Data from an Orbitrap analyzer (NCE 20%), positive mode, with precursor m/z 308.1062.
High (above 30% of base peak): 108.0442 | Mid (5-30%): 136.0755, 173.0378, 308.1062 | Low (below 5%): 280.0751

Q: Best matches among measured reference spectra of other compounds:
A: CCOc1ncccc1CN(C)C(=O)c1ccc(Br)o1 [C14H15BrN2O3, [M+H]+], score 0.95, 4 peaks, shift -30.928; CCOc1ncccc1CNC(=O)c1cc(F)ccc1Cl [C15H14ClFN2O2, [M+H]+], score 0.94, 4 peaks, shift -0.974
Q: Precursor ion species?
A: [M+H]+
Q: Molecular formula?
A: C14H17N3O3S
Q: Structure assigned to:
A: N-[(2-ETHOXYPYRIDIN-3-YL)METHYL]-N-METHYLPYRIDINE-3-SULFONAMIDE
Q: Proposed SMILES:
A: CCOc1ncccc1CN(C)S(=O)(=O)c1cccnc1
